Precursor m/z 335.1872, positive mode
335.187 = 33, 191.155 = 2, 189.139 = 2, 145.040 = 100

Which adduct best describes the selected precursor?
[M+H]+
Candidate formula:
C20H22N4O
Annotated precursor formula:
C20H23N4O+
Assign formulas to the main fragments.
145.040 C8H5N2O+
Which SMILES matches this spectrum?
Cc1cccc(N2CCN(C(=O)c3ccc4[nH]cnc4c3)CC2)c1C
MS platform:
Bruker timsTOF Pro 2
Which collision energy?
20 eV
Collision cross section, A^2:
187.6
